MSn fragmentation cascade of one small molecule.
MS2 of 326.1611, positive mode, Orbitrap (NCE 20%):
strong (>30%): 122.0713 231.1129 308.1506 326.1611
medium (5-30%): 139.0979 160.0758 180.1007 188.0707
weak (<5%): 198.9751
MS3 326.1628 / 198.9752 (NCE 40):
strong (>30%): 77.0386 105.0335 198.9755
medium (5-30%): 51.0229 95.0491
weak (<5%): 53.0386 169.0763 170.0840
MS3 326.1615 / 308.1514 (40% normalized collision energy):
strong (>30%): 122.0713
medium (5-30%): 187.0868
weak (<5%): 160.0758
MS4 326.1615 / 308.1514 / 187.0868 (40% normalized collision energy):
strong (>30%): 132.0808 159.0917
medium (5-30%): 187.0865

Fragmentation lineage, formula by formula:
C17H20N5O2+, minus H2O gives C17H18N5O+, minus C6H7N3 gives C11H11N2O+
What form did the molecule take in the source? [M+H]+. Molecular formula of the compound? C17H19N5O2. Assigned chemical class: Organoheterocyclic compounds > Indoles and derivatives > N-alkylindoles. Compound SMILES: Cn1ccc2c(OCC(=O)NCCNc3ncccn3)cccc21.
